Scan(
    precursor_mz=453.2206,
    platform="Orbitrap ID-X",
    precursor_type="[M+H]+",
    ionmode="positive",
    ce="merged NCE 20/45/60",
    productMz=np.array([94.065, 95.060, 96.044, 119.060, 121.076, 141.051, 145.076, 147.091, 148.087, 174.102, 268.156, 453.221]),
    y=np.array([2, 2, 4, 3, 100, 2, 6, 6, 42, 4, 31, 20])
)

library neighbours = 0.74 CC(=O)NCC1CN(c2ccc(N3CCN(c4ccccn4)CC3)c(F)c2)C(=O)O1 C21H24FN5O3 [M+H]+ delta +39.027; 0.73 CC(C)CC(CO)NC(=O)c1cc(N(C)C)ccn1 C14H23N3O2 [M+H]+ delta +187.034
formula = C24H26F2N6O
groups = amide, benzene ring, pyridine, piperazine, aryl fluoride
smiles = N1(c2cncc(C(C)NC(=O)CCc3ccc(F)c(F)c3)n2)CCN(c2ccccn2)CC1
